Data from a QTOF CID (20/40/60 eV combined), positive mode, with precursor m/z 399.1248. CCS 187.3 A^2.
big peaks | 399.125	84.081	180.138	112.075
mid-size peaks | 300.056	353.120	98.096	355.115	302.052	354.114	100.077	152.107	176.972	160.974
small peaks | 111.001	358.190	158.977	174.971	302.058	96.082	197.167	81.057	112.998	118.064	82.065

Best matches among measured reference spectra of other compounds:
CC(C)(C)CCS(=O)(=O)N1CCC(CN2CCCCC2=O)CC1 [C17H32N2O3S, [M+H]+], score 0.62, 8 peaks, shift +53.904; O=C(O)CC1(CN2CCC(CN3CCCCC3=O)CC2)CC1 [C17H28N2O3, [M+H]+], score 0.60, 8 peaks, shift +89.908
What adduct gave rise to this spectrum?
[M+H]+
Molecular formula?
C19H24Cl2N2O3
Exercise: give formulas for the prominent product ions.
180.138 C11H18NO+; 112.075 C6H10NO+; 84.081 C5H10N+
Give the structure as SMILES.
O=C(O)C(c1cccc(Cl)c1Cl)N1CCC(CN2CCCCC2=O)CC1
